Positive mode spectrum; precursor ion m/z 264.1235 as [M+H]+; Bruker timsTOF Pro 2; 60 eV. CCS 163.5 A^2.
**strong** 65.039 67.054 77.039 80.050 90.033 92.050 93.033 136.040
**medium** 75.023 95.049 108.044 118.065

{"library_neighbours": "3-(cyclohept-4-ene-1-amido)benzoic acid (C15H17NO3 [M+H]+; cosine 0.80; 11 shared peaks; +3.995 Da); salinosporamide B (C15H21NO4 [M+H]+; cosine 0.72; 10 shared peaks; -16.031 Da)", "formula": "C14H17NO4", "fragments": "136.040 C7H6NO2+; 93.033 C6H5O+; 92.050 C6H6N+; 90.033 C6H4N+; 80.050 C5H6N+; 77.039 C6H5+; 67.054 C5H7+; 65.039 C5H5+", "smiles": "COCC1(C(=O)Nc2cccc(C(=O)O)c2)CCC1", "name": "3-[1-(methoxymethyl)cyclobutaneamido]benzoic acid"}
